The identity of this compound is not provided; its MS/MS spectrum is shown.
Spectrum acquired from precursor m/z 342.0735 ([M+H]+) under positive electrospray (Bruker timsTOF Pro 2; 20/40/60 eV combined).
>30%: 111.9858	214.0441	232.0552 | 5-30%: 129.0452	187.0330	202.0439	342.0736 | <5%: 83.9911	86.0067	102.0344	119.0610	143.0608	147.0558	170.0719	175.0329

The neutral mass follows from [M+H]+ as 342.0735 - 1.0073 = 341.0662 Da.
96 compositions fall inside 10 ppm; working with C17H15N3OS2 (+1.7 ppm; RDBE 12).
Going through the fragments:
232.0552 C11H10N3OS+, loss of C6H6S
214.0441 C11H8N3S+, loss of C6H8OS
202.0439 C10H8N3S+, loss of C7H8OS
187.0330 C10H7N2S+, loss of C7H9NOS
143.0608 C9H7N2+, loss of C8H9NOS2
129.0452 C8H5N2+, loss of C9H11NOS2
119.0610 C7H7N2+, loss of C10H9NOS2
111.9858 C4H2NOS+, loss of C13H14N2S
83.9911 C3H2NS+, loss of C14H14N2OS
Product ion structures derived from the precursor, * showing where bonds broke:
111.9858 *C(=O)c1cscn1
83.9911 *c1cscn1
Output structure O=C(Nc1ccccc1N1CCc2sccc2C1)c1cscn1, formula C17H15N3OS2.
